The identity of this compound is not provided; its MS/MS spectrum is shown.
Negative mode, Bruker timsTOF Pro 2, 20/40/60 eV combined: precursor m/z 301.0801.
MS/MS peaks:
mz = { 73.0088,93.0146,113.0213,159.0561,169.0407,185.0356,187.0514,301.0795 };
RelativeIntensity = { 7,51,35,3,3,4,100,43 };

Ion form [M-H]-; neutral M computed as 301.0801 + 1.0073 = 302.0874.
Searched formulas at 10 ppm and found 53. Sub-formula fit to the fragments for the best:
C9H12F2N8S 0.0 ppm, 95%
C13H13F3N2O3 -1.5 ppm, 97%
C7H14F3N6O2P +1.9 ppm, 97%
C16H12F2N2O2 +2.3 ppm, 100%
C11H13ClF2N6 +5.1 ppm, 100%
Fragment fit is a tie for C16H12F2N2O2 and C11H13ClF2N6. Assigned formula C16H12F2N2O2 (+2.3 ppm, RDBE 11).
Observed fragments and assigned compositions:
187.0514 C10H7N2O2-, loss of C6H4F2
113.0213 C6H3F2-, loss of C10H8N2O2
93.0146 C6H2F-, loss of C10H9FN2O2
73.0088 C6H-, loss of C10H10F2N2O2
Everything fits O=C1CCc2cc(NC(=O)c3ccc(F)cc3F)ccc2N1, a C16H12F2N2O2 molecule.
